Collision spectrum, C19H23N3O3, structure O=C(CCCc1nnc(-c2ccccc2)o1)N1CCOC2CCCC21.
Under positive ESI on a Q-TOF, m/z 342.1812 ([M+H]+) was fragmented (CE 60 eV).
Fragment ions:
Intense [>30%]: 187.0876 [C11H11N2O+]	105.0343 [C7H5O+]	77.0400 [C6H5+]	119.0612 [C7H7N2+]	104.0507 [C7H6N+] | Moderate [5-30%]: 130.0660	128.1080 [C7H14NO+]	161.0717 [C9H9N2O+]
